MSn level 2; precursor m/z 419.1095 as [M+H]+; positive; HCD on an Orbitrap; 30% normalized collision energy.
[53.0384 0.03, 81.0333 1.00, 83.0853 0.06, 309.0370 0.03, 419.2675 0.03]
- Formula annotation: C20H22N2O4S2
- Sum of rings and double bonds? 11
- List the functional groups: amide; sulfone; benzene ring; furan; thiazole
- Inferred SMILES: CS(=O)(=O)c1ccc2nc(N(Cc3ccco3)C(=O)C3CCCCC3)sc2c1
